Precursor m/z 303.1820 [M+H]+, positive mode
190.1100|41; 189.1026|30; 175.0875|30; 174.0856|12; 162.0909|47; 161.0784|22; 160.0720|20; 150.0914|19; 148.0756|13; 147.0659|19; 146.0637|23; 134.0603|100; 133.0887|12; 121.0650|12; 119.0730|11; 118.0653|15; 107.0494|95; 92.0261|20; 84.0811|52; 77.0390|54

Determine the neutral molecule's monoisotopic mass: 302.1743
Top-ranked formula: C16H22N4O2
Chemical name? 1-(3-methoxyphenyl)-4-[1-(5-methyl-1,3,4-oxadiazol-2-yl)ethyl]piperazine
Enter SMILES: COc1cccc(N2CCN(C(C)c3nnc(C)o3)CC2)c1
Instrument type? Bruker timsTOF Pro 2
Which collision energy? 60 eV
Collision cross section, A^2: 170.5
